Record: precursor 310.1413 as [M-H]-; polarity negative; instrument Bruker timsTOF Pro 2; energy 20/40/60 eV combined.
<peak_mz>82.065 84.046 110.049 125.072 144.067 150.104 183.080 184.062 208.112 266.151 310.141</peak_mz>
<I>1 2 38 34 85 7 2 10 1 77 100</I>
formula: C14H21N3O5
smiles: Cc1nn(C)c(C)c1OCC(=O)N1CCOCC1CC(=O)O
